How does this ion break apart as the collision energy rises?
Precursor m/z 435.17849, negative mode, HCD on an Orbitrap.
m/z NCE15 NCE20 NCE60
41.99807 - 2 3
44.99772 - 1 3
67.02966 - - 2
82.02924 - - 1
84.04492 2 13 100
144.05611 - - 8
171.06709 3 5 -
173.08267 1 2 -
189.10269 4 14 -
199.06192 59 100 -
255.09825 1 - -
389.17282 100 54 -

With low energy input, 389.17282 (C21H21N6O2-) is the prominent product ion; with high energy input, 84.04492 (C4H6NO-) is.
1. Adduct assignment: [M+HCOO]-
2. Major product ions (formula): 389.17282 C21H21N6O2-, 199.06192 C10H7N4O-, 189.10269 C11H13N2O-, 84.04492 C4H6NO-
3. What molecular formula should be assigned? C21H22N6O2
4. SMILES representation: O=C(NCc1ccc(-n2ccnc2)nc1)Nc1ccc(CN2CCCC2=O)cc1
